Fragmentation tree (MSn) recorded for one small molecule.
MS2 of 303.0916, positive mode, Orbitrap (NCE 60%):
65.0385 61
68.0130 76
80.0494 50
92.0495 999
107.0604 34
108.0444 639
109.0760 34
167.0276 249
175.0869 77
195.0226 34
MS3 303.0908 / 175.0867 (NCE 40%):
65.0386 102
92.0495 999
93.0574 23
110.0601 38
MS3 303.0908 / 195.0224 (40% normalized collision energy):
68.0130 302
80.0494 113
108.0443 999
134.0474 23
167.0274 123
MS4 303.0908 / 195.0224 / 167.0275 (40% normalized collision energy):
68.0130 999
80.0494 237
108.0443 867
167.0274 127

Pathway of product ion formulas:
C14H15N4O2S+, minus C4H4N2OS gives C10H11N2O+
C14H15N4O2S+, minus C6H8N2 gives C8H7N2O2S+, minus CO gives C7H7N2OS+
Q: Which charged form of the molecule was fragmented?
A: [M+H]+
Q: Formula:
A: C14H14N4O2S
Q: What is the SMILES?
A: c1(CNC(=O)CC2CSc3nccc(=O)n32)cccnc1
